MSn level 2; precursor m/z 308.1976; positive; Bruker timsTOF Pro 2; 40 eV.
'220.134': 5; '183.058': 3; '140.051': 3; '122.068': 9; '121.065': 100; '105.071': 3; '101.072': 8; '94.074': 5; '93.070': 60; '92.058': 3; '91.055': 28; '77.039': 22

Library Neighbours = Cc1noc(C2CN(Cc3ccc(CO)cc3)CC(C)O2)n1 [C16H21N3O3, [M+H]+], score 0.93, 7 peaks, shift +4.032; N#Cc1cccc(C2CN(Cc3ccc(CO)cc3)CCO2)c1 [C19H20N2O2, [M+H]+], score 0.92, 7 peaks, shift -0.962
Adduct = [M+H]+
Neutral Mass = 307.1896
Formula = C16H25N3O3
Fragments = 121.065 C8H9O+, 93.070 C7H9+, 91.055 C7H7+
Diagnostic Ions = 91.055 = benzyl/tropylium; 77.039 = phenyl
Smiles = CN(CC(N)=O)CC1CN(Cc2ccc(CO)cc2)CCO1
